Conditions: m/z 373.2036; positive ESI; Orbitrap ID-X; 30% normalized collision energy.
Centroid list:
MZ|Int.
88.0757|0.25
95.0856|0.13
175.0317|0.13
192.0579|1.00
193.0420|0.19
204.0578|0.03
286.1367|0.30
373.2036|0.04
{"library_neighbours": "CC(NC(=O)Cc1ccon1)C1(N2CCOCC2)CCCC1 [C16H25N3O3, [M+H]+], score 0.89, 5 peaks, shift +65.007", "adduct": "[M+H]+", "neutral_mass": "372.1973", "formula": "C17H26F2N4O3", "groups": "amide, tertiary amine, morpholine, pyrazole", "name": "5-(difluoromethoxy)-1-methyl-N-{[1-(morpholin-4-yl)cyclohexyl]methyl}-1H-pyrazole-3-carboxamide", "smiles": "Cn1nc(C(=O)NCC2(N3CCOCC3)CCCCC2)cc1OC(F)F"}
